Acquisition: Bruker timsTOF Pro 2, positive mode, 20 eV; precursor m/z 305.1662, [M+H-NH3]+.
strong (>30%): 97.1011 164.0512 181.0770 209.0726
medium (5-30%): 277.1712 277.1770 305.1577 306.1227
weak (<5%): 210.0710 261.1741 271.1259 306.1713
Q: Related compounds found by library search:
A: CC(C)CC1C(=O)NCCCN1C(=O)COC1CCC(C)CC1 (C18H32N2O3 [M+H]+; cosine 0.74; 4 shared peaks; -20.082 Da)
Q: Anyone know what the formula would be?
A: C17H24FN3O2
Q: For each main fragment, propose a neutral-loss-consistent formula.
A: 209.0726 C10H10FN2O2+; 181.0770 C9H10FN2O+; 164.0512 C9H7FNO+
Q: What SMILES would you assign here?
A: Cc1c(F)cc(C(N)=O)cc1NCC(=O)NC1CCCCCC1
